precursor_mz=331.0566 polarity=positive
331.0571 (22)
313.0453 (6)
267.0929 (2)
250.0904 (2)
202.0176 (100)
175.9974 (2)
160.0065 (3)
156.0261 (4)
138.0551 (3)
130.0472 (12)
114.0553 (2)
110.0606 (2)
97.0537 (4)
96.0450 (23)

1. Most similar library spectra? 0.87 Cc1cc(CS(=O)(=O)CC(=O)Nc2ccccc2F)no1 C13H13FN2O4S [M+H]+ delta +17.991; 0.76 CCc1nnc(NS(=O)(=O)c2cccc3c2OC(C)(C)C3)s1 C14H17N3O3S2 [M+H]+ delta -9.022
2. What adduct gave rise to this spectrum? [M+H]+
3. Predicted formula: C13H12F2N2O4S
4. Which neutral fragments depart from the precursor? H2O (water) to 313.0453
5. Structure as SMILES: Cc1cc(CS(=O)(=O)CC(=O)Nc2ccc(F)cc2F)on1
6. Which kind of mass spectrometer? Bruker timsTOF Pro 2
7. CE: 20 eV
8. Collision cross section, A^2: 170.8
